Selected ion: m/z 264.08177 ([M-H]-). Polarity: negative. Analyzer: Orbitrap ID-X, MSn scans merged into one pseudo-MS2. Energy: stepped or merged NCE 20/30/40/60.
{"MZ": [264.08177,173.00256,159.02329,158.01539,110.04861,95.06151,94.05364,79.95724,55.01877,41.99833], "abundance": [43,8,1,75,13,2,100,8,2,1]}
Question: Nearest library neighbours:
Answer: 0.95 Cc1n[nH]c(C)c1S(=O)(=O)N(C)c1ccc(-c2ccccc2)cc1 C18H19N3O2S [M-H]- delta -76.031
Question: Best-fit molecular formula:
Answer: C12H15N3O2S
Question: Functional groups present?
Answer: aniline nitrogen; sulfonamide; benzene ring; pyrazole
Question: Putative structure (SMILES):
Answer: Cc1n[nH]c(C)c1S(=O)(=O)N(C)c1ccccc1
